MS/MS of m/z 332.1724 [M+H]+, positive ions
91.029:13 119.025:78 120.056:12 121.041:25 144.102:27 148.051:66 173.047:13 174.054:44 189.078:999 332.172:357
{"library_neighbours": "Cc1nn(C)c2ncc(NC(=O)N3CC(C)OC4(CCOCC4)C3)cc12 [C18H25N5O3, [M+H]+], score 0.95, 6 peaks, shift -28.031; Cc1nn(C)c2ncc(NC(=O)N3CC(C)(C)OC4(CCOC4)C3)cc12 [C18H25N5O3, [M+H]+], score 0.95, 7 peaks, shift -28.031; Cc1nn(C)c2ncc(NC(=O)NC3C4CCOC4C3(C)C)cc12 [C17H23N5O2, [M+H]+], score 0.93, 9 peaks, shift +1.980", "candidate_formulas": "C9H27ClN7O2P (-0.3 ppm), C16H21N5O3 (+2.1 ppm), C14H23F2N5S (+2.7 ppm), C10H23F2N5O5 (-4.8 ppm); 35 CHNOPSFCl formulas within 10 ppm", "formula": "C16H21N5O3", "fragments": "189.078 C9H9N4O+", "smiles": "Cc1nn(C)c2ncc(NC(=O)N3CCOC4(CCOC4)C3)cc12", "instrument": "Bruker timsTOF Pro 2", "collision_energy": "20/40/60 eV combined", "ccs": "181.9"}
